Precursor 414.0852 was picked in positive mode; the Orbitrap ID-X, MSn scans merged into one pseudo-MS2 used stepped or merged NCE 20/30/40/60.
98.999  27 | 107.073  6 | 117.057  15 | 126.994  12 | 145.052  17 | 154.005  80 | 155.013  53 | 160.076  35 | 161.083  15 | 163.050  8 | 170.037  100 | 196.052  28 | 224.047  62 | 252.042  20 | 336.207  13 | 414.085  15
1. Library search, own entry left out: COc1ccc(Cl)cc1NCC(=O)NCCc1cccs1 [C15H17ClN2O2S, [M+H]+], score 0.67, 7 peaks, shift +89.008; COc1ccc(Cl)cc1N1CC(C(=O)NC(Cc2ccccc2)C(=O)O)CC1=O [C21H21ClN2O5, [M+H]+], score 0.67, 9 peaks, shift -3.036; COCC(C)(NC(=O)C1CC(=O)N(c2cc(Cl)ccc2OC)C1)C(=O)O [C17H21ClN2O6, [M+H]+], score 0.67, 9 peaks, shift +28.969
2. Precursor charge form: [M+H]+
3. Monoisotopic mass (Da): 413.0778
4. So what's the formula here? C20H16ClN3O5
5. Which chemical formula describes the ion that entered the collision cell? C20H17ClN3O5+
6. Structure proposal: COc1ccc(Cl)cc1N1CC(c2nc(-c3ccc4c(c3)OCO4)no2)CC1=O
